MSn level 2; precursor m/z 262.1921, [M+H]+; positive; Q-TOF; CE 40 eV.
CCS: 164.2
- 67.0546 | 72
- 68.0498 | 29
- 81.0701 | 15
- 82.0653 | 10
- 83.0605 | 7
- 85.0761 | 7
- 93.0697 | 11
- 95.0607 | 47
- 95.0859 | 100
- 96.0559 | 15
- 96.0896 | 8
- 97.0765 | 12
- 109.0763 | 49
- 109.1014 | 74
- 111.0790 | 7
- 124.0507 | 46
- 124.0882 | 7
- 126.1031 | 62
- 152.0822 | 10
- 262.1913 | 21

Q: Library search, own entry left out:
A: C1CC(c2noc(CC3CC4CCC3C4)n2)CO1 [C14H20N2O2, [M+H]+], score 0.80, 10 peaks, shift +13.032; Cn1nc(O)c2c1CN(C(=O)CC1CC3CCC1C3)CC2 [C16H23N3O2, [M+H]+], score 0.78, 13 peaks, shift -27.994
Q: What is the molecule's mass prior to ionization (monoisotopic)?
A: 261.1841
Q: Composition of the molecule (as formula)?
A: C15H23N3O
Q: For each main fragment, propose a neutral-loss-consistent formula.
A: 126.1031 C6H12N3+; 109.1014 C8H13+; 109.0763 C6H9N2+; 95.0859 C7H11+; 67.0546 C5H7+
Q: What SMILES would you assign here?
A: CCN(C(=O)CC1CC2CCC1C2)c1cnn(C)c1
